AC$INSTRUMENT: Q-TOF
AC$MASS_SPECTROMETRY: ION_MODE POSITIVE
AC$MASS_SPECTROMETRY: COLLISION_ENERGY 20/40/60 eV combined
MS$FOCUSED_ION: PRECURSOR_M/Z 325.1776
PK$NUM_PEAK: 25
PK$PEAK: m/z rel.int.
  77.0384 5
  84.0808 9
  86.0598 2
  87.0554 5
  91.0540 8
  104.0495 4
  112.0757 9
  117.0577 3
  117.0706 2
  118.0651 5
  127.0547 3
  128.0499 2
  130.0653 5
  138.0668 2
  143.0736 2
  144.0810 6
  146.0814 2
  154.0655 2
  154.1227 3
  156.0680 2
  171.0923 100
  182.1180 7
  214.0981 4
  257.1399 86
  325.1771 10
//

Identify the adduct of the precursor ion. [M+H]+
Ion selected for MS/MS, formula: C17H21N6O+
Which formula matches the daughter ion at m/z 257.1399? C14H17N4O+
If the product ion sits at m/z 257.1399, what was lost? C3H4N2
Molecular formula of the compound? C17H20N6O
Report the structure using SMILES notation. O=C(NCCc1ccn(-c2ccccc2)n1)NCCn1ccnc1
